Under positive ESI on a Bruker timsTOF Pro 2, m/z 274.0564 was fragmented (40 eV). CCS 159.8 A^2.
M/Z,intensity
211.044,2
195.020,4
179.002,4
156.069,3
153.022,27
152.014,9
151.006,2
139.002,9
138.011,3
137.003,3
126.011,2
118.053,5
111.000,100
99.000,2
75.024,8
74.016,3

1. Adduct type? [M+H]+
2. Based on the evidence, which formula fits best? C11H10ClF2N3O
3. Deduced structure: n1nc(NCC(C)(F)F)oc1-c1cccc(Cl)c1
